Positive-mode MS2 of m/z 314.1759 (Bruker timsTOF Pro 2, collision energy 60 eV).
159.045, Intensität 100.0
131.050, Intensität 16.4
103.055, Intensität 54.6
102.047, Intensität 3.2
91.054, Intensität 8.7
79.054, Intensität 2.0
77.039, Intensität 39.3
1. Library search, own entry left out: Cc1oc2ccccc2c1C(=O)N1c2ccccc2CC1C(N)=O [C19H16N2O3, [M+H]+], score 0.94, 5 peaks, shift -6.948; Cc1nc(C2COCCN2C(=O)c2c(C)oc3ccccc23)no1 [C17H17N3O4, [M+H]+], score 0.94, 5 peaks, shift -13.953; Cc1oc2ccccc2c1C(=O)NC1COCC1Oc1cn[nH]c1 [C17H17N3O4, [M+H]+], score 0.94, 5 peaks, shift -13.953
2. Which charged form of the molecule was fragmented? [M+H]+
3. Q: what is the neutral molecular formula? C19H23NO3
4. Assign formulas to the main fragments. 159.045 C10H7O2+; 103.055 C8H7+; 77.039 C6H5+
5. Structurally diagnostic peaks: 77.039 = phenyl
6. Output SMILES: CCOC1CC2(CCN(C(=O)c3c(C)oc4ccccc34)C2)C1
